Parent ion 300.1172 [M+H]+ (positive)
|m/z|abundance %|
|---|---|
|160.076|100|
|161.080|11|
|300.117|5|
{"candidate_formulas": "C16H17N3OS (+2.3 ppm), C11H12F3N7 (-2.4 ppm), C13H15F6N (-3.2 ppm), C14H22NO2PS (-3.2 ppm), C9H14FN9S (+7.5 ppm); 33 CHNOPSFCl formulas within 10 ppm", "formula": "C16H17N3OS", "smiles": "O=C(Nc1nc(C2CC2)cs1)c1ccc2c(c1)CCCN2", "name": "N-(4-cyclopropyl-1,3-thiazol-2-yl)-1,2,3,4-tetrahydroquinoline-6-carboxamide", "instrument": "Bruker timsTOF Pro 2", "collision_energy": "20 eV", "ccs": "174.9"}
